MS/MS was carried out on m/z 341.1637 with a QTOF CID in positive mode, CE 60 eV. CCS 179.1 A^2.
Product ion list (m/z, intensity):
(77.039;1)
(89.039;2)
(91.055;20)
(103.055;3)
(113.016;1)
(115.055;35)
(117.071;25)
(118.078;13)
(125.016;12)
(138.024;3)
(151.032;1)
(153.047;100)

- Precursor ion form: [M+H]+
- MONOISOTOPIC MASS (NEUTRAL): 340.1554
- Precursor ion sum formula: C17H26ClN2O3+
- Label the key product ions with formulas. 153.047 C9H10Cl+; 138.024 C8H7Cl+; 125.016 C7H6Cl+; 118.078 C9H10+; 117.071 C9H9+; 115.055 C9H7+; 103.055 C8H7+; 91.055 C7H7+
- Annotation, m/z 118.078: C9H10+
- Identify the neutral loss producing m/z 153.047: C8H16N2O3
- Any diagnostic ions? 125.016 = chlorobenzyl, 91.055 = benzyl/tropylium
- Formula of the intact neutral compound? C17H25ClN2O3
- What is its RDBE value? 6
- Moieties: carboxylic acid; tertiary amine; benzene ring; morpholine; aryl chloride
- Give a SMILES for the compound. Cc1cc(Cl)cc(C)c1CN1CCOC(CN(C)CC(=O)O)C1
